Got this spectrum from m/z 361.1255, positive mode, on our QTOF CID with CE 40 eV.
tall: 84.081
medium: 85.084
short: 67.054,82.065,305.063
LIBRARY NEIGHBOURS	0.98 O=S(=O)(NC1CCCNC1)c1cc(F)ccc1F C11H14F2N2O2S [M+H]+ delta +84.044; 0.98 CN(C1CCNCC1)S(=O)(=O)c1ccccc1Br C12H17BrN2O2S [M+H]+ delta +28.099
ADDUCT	[M+H]+
NEUTRAL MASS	360.1177
CANDIDATE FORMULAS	C15H24N2O4S2 (+1.3 ppm), C14H29ClO4S2 (-3.8 ppm), C10H20Cl2F2N8 (+7.3 ppm), C11H20N8O2S2 (+8.8 ppm); 105 CHNOPSFCl formulas within 10 ppm
FORMULA	C15H24N2O4S2
FRAGMENTS	305.063 C11H17N2O4S2+, 84.081 C5H10N+
RDBE	5
SMILES	COC(=O)c1ccc(S(=O)(=O)NC2CCN(C(C)(C)C)CC2)s1
